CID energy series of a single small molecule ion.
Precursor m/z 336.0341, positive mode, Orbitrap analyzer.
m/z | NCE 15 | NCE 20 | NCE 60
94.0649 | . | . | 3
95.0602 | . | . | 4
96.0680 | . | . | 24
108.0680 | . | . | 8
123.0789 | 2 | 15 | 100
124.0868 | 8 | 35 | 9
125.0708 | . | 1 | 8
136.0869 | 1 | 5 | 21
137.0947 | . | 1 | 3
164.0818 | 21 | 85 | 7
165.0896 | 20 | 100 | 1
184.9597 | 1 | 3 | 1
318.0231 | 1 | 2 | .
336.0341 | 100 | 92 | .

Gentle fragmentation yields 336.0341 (C14H15BrN3O2+) as the main ion, while stronger fragmentation makes 123.0789 (C6H9N3+) the main ion.
{"adduct": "[M+H]+", "formula": "C14H14BrN3O2", "smiles": "c1c(C)nc(NC(=O)COc2ccc(Br)cc2)nc1C"}
